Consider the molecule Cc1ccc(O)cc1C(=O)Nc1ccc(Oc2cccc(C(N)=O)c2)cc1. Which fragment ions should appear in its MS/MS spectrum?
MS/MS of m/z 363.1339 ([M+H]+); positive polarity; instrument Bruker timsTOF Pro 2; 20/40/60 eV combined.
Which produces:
LARGE (above 30% of base peak): 107.049,135.045,346.108
MEDIUM (5-30%): 77.039,79.054,292.097
SMALL (below 5%): 166.076,183.078,184.086,197.067,211.075,225.073,290.118,363.135
